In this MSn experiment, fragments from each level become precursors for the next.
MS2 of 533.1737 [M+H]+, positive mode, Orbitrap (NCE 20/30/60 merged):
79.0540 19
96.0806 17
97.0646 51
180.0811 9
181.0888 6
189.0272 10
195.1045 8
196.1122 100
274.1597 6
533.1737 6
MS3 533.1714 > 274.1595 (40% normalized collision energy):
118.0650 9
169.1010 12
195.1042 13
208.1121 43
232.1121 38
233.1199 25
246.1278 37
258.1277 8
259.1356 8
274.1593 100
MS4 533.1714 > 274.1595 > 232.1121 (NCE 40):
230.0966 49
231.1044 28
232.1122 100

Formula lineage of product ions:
C27H28F3N2O4S+ -(C7H8F3NO4S)-> C20H20N+ -(C3H6)-> C17H14N+
- So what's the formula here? C27H27F3N2O4S
- Structure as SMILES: O=S(=O)(NC1CCCC(N2c3ccccc3CCc3ccccc32)C1O)c1ccc(OC(F)(F)F)cc1
- What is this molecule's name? SMAP-2
